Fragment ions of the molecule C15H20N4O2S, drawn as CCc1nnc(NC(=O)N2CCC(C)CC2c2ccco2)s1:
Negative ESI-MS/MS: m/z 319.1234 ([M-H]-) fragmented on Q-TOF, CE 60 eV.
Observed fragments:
m/z (Th)	rel. int. [%]
94.0297	8
136.1143	19
146.0611	8
164.1088	100
Ion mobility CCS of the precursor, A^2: 183.1
